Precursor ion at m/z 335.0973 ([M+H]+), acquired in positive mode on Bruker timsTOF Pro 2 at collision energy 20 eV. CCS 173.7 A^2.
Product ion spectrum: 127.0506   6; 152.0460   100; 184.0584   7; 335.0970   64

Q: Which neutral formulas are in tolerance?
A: C9H21Cl2FN6S (-2.8 ppm), C12H13F3N4O4 (+3.4 ppm), C13H22Cl2F2O3 (-4.1 ppm), C12H21F3O3S2 (+4.8 ppm), C16H24Cl2OS (-7.4 ppm); 88 CHNOPSFCl formulas within 10 ppm
Q: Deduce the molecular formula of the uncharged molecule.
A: C12H13F3N4O4
Q: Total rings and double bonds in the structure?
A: 7
Q: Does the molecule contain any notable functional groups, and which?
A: carboxylic acid, methoxy, urea, pyrrolidine, pyrimidine, trifluoromethyl
Q: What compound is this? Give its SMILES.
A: COc1nccc(NC(=O)N2CC(C(=O)O)C(C(F)(F)F)C2)n1
